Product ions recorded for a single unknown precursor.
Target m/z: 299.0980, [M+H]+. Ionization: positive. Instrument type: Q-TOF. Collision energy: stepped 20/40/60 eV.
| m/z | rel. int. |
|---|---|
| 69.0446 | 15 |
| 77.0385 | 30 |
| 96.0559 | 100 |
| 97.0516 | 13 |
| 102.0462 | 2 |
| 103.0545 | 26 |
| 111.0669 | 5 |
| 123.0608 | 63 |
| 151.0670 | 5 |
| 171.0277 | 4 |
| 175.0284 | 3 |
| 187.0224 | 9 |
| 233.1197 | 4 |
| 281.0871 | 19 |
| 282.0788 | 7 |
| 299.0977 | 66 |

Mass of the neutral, [M+H]+ basis: 299.0980 - 1.0073 = 298.0907 Da
Of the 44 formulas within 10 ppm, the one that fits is C12H15FN4O2S (+2.5 ppm, RDBE 7).
Main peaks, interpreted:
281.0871 C12H14FN4OS+, loss of water (H2O)
123.0608 C8H8F+, loss of C4H8N4O2S
103.0545 C8H7+, loss of C4H9FN4O2S
96.0559 C4H6N3+, loss of C8H10FNO2S
77.0385 C6H5+, loss of C6H11FN4O2S; phenyl
Cleavage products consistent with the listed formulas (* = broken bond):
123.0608 *c1cc(C)c(F)c(C)c1
103.0545 *c1cc(C)c(*)c(C)c1
96.0559 *Cc1ncn(C)n1
Our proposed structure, Cc1cc(S(=O)(=O)NCc2ncn(C)n2)cc(C)c1F, matches the formula C12H15FN4O2S.
